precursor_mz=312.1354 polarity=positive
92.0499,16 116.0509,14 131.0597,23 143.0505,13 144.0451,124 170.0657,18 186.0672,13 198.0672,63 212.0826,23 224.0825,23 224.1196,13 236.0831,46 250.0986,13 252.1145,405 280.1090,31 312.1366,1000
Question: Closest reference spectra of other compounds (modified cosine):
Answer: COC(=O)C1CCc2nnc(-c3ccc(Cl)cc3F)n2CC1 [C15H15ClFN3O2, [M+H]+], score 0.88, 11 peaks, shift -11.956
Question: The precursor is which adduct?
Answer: [M+H]+
Question: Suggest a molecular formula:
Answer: C17H17N3O3
Question: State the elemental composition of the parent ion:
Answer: C17H18N3O3+
Question: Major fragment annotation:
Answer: 280.1090 C16H14N3O2+; 252.1145 C15H14N3O+; 236.0831 C14H10N3O+; 198.0672 C11H8N3O+
Question: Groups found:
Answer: ester, methoxy, benzene ring, furan
Question: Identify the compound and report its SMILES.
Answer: COC(=O)C1CCc2nnc(-c3cc4ccccc4o3)n2CC1
Question: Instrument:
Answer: Bruker timsTOF Pro 2
Question: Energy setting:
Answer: 20/40/60 eV combined
Question: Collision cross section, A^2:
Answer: 174.0
